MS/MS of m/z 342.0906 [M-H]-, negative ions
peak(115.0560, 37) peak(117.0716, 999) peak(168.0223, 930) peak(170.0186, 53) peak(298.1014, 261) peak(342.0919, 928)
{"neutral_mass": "343.0975", "candidate_formulas": "C19H18ClNO3 (+1.0 ppm), C12H14F5N3O3 (+6.8 ppm), C10H11F2N9O3 (+7.5 ppm), C17H17ClF3NO (+8.2 ppm); 80 CHNOPSFCl formulas within 10 ppm", "formula": "C19H18ClNO3", "smiles": "C1C(c2ccccc2)C(C(=O)O)CN1C(=O)c1cccc(Cl)c1C", "instrument": "Bruker timsTOF Pro 2", "collision_energy": "20/40/60 eV combined", "ccs": "184.8"}
